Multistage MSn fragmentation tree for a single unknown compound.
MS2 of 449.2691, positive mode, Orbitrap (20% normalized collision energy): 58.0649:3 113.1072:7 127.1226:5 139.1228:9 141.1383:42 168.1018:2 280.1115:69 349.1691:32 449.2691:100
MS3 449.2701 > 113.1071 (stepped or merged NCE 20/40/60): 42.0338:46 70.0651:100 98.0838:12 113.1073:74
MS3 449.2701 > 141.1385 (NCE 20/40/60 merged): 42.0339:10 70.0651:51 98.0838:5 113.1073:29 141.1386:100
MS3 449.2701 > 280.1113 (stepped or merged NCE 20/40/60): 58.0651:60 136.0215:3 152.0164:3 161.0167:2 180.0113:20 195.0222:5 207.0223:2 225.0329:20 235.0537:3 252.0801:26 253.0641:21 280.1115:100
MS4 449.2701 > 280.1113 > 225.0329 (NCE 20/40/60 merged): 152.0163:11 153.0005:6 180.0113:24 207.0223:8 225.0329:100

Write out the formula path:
C22H37N6O2S+ -(C16H24N4O2S)-> C6H13N2+
C22H37N6O2S+ -(C14H20N4O2S)-> C8H17N2+
C22H37N6O2S+ -(C9H19N3)-> C13H18N3O2S+
Adduct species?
[M+H]+
Neutral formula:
C22H36N6O2S
Assigned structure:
CCOC(=O)c1sc2nc(CN(C)C)nc(N(C)CCCN3CCN(C)CC3)c2c1C
